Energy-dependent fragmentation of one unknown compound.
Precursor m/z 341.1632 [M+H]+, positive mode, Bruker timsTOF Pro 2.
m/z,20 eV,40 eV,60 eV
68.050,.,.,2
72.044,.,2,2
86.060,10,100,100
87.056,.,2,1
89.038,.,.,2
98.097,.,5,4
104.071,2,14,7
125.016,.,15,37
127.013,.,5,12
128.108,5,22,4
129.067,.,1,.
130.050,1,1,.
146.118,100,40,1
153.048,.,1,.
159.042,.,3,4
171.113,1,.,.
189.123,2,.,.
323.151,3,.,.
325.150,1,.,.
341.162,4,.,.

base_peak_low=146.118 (C7H16NO2+); base_peak_high=86.060 (C4H8NO+)
MS2 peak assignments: 146.118 C7H16NO2+; 128.108 C7H14NO+; 125.016 C7H6Cl+; 86.060 C4H8NO+. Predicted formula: C17H25ClN2O3. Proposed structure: CCC(NC(=O)N1CCOCC1CC(C)O)c1cccc(Cl)c1. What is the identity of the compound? N-[1-(3-chlorophenyl)propyl]-3-(2-hydroxypropyl)morpholine-4-carboxamide.
